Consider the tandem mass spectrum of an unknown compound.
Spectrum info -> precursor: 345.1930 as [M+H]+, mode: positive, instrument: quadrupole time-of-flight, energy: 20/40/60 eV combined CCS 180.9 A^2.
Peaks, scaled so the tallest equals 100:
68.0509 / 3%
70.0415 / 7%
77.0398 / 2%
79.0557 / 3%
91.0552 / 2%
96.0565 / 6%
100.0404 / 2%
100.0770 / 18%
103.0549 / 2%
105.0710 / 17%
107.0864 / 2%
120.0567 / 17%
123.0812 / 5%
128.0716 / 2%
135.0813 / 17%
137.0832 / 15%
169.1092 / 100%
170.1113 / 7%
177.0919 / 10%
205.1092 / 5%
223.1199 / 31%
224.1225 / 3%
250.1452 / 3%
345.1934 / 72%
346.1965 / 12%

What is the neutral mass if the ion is [M+H]+? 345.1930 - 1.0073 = 344.1857 Da.
42 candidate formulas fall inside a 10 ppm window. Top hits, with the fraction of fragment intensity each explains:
C18H24N4O3 +2.6 ppm, 96%
C12H25N8O2P +5.6 ppm, 96%
C11H21FN10O2 +7.0 ppm, 96%
C13H22F2N8O -8.0 ppm, 95%
Rather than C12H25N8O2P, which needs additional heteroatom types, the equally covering C18H24N4O3 is selected (+2.6 ppm, RDBE 9).
Observed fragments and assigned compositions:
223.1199 C10H15N4O2+, loss of C8H10O
169.1092 C7H13N4O+, loss of C11H12O2
120.0567 C6H6N3+, loss of C12H19NO3
105.0710 C8H9+, loss of C10H16N4O3
100.0770 C5H10NO+, loss of C13H15N3O2
These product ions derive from COC1CC(c2ncn[nH]2)N(C(=O)CCOc2cc(C)cc(C)c2)C1, molecular formula C18H24N4O3.
